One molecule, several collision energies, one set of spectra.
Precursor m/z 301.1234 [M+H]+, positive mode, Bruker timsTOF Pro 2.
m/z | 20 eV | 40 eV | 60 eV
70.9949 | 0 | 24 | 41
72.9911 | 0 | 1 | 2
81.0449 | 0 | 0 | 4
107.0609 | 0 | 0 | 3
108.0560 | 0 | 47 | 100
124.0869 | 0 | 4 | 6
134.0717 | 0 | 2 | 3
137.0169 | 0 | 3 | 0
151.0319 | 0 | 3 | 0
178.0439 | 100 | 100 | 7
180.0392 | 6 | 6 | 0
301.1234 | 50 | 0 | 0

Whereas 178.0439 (C8H8N3S+) is the most intense fragment under gentle conditions, 108.0560 (C5H6N3+) prevails under harsh ones.
{"fragments": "178.0439 C8H8N3S+, 108.0560 C5H6N3+", "formula": "C14H16N6S", "smiles": "c1(CC)cc(NCc2csc(-c3ccn(C)n3)n2)ncn1"}
